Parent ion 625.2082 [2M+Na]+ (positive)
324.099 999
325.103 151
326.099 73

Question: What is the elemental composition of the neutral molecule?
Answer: C12H19N3O4S
Question: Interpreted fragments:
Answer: 324.099 C12H19N3NaO4S+
Question: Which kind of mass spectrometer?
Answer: Bruker timsTOF Pro 2
Question: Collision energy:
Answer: 40 eV
Question: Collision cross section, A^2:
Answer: 248.6
